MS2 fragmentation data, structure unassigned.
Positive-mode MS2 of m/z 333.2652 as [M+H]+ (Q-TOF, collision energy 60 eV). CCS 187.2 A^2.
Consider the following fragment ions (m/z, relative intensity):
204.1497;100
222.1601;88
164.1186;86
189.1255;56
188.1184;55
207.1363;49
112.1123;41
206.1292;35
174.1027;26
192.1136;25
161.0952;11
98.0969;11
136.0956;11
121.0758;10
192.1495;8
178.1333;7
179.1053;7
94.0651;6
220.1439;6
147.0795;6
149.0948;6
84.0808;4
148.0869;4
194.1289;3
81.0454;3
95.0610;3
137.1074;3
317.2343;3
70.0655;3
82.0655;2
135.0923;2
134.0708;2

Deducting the [M+H]+ adduct from the precursor gives 333.2652 - 1.0073 = 332.2579 Da.
9 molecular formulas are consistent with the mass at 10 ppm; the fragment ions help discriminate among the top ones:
C19H32N4O +0.9 ppm, 98%
C17H37N2O2P -4.0 ppm, 18%
C12H29FN10 +5.6 ppm, 37%
The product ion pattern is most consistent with C19H32N4O (mass error +0.9 ppm, RDBE 6).
The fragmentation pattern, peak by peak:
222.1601 C12H20N3O+, loss of C7H13N
207.1363 C11H17N3O+, loss of C8H16N
206.1292 C11H16N3O+, loss of C8H17N
204.1497 C12H18N3+, loss of C7H15NO
192.1136 C10H14N3O+, loss of C9H19N
188.1184 C11H14N3+, loss of C8H19NO
174.1027 C10H12N3+, loss of C9H21NO
164.1186 C9H14N3+, loss of C10H19NO
112.1123 C7H14N+, loss of C12H19N3O
Candidate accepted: CC(C)(C)c1nccc(N2CCC(OCCN3CCCCC3)C2)n1, C19H32N4O.
